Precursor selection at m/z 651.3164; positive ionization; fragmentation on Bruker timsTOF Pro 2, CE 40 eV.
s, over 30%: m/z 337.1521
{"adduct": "[2M+Na]+", "formula": "C18H22N2O3", "precursor_ion": "C36H44N4NaO6+"}
